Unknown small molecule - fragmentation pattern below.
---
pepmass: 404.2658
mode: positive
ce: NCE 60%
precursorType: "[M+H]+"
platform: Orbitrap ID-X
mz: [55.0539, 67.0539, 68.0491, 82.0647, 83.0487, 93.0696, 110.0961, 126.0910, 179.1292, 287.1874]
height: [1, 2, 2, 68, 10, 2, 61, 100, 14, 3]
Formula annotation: C21H33N5O3
Identify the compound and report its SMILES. CC(C)(C)OC(=O)N1CCC(CC(=O)N2C3CCC2CC(n2cncn2)C3)CC1
